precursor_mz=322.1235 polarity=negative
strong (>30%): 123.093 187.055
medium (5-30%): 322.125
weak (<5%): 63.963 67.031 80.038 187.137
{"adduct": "[M-H]-", "formula": "C15H21N3O3S", "smiles": "CC(C)Cn1cnc(S(=O)(=O)NC(CO)c2ccccc2)c1", "instrument": "Bruker timsTOF Pro 2", "collision_energy": "stepped 20/40/60 eV", "ccs": "178.1"}
